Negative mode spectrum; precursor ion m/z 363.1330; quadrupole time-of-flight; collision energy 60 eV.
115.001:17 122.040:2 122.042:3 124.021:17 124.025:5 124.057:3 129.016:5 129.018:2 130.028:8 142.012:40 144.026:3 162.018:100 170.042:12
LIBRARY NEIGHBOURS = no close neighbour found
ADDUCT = [M-H]-
FORMULA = C19H19F3N2O2
FRAGMENTS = 162.018 C6H3F3NO-, 144.026 C6H4F2NO-, 142.012 C6H2F2NO-, 130.028 C8H4NO-, 129.016 C6H3F2O-
SMILES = CC(C(=O)NC1CCCc2ccccc21)n1cc(C(F)(F)F)ccc1=O
NAME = 2-[2-oxo-5-(trifluoromethyl)-1,2-dihydropyridin-1-yl]-N-(1,2,3,4-tetrahydronaphthalen-1-yl)propanamide
